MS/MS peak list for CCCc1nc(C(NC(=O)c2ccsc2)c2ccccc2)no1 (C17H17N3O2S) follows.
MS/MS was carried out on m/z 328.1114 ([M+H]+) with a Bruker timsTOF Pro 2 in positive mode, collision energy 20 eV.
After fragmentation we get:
# Big peaks (over 30%)
201.103
# Mid-size peaks (5 to 30%)
110.991	131.061	159.056
# Small peaks (up to 5%)
216.048
Ion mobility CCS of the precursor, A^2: 267.0
